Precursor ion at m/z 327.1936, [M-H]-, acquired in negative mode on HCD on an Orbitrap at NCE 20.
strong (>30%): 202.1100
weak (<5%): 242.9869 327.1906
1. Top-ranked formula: C17H24N6O
2. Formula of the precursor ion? C17H23N6O-
3. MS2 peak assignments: 202.1100 C10H12N5-
4. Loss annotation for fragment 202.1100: C7H11NO
5. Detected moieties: urea, pyrrolidine, imidazole
6. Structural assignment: C1C(Nc2ccc3nccn3n2)CCN1C(=O)NC1CCCC1C
